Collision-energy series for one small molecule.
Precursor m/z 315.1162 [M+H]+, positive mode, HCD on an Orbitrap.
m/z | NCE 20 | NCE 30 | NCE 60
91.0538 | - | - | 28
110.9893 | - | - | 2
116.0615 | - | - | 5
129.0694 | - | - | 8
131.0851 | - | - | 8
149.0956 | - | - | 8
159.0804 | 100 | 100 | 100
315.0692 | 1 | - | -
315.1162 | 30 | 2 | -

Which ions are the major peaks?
159.0804 C11H11O+, 91.0538 C7H7+
What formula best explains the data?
C17H18N2O2S
Give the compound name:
N-(5-acetyl-4-methyl-1,3-thiazol-2-yl)-5,6,7,8-tetrahydronaphthalene-2-carboxamide
SMILES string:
CC(=O)c1sc(NC(=O)c2ccc3c(c2)CCCC3)nc1C
